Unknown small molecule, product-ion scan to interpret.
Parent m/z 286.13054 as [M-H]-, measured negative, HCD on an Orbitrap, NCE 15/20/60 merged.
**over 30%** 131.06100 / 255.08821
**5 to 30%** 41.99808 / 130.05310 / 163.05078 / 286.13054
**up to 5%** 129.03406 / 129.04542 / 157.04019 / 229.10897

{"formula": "C14H17N5O2", "smiles": "CNC(=O)NC1CN(C(=O)Cc2ccc3cn[nH]c3c2)C1"}
